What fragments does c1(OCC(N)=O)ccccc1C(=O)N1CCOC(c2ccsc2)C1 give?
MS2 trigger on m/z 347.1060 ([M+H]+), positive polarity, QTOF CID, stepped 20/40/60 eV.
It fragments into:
30-100% at m/z 121.0290 [C7H5O2+].
5-30% at m/z 150.0550 [C8H8NO2+], 170.0636 [C8H12NOS+], 178.0500 [C9H8NO3+], 347.1066 [C17H19N2O4S+].
0-5% at m/z 93.0344 [C6H5O+], 97.0111 [C5H5S+], 221.0918 [C11H13N2O3+], 329.0954 [C17H17N2O3S+].
